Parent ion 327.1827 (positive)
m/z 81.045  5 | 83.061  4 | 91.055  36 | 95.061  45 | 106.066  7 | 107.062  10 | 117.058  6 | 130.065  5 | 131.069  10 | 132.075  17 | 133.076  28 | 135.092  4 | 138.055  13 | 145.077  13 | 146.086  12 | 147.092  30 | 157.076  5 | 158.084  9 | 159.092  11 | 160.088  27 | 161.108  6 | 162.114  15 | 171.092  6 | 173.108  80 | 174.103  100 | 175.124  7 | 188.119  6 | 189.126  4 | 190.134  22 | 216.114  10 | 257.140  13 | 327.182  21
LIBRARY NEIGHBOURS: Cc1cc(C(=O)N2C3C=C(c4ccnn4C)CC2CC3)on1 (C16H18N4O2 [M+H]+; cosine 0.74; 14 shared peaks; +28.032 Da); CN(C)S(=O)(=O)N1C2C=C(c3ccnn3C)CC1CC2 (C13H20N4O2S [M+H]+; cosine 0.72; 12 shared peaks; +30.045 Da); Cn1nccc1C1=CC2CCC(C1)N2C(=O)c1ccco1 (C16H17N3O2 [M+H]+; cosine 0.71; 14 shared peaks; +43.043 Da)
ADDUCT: [M+H]+
FORMULA: C18H22N4O2
FRAGMENTS: 174.103 C10H12N3+; 173.108 C11H13N2+; 95.061 C5H7N2+
SMILES: CCCc1cc(C(=O)N2C3C=C(c4ccnn4C)CC2CC3)no1
INSTRUMENT: Bruker timsTOF Pro 2
COLLISION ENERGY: 40 eV
CCS: 185.8
